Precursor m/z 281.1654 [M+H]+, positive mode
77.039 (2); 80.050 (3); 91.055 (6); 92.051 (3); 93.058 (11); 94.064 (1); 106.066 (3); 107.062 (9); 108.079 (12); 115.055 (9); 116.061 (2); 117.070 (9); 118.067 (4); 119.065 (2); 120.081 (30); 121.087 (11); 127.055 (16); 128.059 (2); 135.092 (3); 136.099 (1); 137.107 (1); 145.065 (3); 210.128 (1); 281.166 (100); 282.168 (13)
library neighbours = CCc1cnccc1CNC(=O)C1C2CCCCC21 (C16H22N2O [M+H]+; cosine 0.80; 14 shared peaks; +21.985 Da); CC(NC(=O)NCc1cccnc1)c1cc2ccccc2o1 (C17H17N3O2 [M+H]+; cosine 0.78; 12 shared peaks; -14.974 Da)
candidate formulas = C18H20N2O (+2.0 ppm), C15H21FN2O2 (-2.1 ppm), C12H22F2N2O3 (-6.2 ppm); 14 CHNOPSFCl formulas within 10 ppm
formula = C18H20N2O
precursor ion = C18H21N2O+
diagnostic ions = 91.055 = benzyl/tropylium
rdbe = 10
groups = amide; benzene ring; pyridine
smiles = CCc1cnccc1CNC(=O)C1CC1c1ccccc1
instrument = Bruker timsTOF Pro 2
collision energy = 20/40/60 eV combined
ccs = 179.0
